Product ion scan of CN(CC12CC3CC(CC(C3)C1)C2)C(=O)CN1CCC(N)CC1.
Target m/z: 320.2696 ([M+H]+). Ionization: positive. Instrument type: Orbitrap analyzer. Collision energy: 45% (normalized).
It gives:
  44.0495 / 0.08 <C2H6N+>
  70.0650 / 1.00 <C4H8N+>
  96.0807 / 0.44 <C6H10N+>
  98.0964 / 0.02 <C6H12N+>
  113.1072 / 0.80 <C6H13N2+>
  149.1325 / 0.02 <C11H17+>
  303.2434 / 0.09 <C19H31N2O+>
  320.2698 / 0.12 <C19H34N3O+>
